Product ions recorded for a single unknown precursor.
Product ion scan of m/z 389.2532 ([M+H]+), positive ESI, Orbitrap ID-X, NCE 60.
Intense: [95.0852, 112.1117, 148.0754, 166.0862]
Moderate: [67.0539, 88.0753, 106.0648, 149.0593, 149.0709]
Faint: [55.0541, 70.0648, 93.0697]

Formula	C21H32N4O3
Smiles	CC(=O)Nc1cccc(CNC(=O)NCC2(N3CCOCC3)CCCCC2)c1
